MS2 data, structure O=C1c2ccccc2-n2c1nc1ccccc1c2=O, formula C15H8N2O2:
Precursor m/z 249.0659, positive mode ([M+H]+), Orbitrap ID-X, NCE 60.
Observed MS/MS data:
130.0285 100 (C8H4NO+)
221.0717 16 (C14H9N2O+)
249.0668 14
120.0441 9
95.0487 9
65.0382 8
146.0235 7
121.0281 6
166.0652 6
192.0685 5 (C13H8N2+)
90.0334 4
129.0443 3 (C8H5N2+)
193.0761 3 (C13H9N2+)
92.0490 2
111.0436 2
